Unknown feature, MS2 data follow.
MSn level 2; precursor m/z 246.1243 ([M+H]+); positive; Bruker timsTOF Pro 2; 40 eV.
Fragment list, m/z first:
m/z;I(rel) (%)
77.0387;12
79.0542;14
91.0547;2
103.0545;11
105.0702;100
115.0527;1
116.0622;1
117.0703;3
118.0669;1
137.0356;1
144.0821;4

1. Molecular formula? C13H15N3O2
2. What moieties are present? urea; benzene ring
3. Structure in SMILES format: Cc1ccc(CNC(=O)Nc2cc(C)on2)cc1
